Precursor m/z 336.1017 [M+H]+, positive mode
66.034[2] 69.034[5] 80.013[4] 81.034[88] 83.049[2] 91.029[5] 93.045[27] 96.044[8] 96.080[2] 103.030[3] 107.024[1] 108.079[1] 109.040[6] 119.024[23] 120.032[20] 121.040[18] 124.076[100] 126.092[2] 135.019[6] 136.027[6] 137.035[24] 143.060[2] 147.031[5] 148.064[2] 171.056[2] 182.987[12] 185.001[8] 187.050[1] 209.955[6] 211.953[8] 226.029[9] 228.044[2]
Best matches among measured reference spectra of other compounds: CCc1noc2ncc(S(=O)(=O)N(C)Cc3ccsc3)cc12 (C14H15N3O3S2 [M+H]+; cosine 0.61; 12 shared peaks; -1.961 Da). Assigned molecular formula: C15H17N3O4S. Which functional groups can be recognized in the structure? sulfonamide, pyridine, furan. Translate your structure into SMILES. c1c(S(=O)(=O)N(CC)Cc2ccoc2)cnc2onc(CC)c12. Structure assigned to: N,3-diethyl-N-[(furan-3-yl)methyl]-[1,2]oxazolo[5,4-b]pyridine-5-sulfonamide. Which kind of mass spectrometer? Bruker timsTOF Pro 2. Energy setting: 40 eV. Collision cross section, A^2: 171.2.
